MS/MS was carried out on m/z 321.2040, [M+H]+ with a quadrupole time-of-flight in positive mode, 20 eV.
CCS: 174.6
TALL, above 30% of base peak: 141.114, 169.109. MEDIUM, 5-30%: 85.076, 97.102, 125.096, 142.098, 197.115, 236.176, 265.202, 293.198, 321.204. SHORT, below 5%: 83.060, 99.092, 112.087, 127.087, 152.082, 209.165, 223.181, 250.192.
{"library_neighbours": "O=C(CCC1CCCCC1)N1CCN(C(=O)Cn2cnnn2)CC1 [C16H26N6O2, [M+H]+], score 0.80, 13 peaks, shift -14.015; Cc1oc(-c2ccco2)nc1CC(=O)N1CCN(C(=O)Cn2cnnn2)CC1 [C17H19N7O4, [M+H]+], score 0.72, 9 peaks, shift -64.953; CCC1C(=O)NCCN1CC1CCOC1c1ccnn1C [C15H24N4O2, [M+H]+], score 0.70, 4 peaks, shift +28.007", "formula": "C15H24N6O2", "fragments": "209.165 C12H21N2O+, 197.115 C7H13N6O+, 125.096 C8H13O+, 97.102 C7H13+, 85.076 C4H9N2+", "groups": "amide; piperazine", "smiles": "O=C(CC1CCCCC1)N1CCN(C(=O)Cn2cnnn2)CC1", "name": "1-[4-(2-cyclohexylacetyl)piperazin-1-yl]-2-(1H-1,2,3,4-tetrazol-1-yl)ethan-1-one"}
